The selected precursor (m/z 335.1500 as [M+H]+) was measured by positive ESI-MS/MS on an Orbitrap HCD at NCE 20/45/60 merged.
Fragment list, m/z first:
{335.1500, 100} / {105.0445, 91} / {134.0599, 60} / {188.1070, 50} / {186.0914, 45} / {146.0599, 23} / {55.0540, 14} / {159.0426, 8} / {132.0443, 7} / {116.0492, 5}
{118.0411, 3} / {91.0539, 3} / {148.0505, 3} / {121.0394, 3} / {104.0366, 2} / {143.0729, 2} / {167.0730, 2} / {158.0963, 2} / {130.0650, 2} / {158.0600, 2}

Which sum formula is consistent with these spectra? C19H18N4O2. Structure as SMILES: CC(C)C(c1nc(-c2cccnc2)no1)N1Cc2ccccc2C1=O.
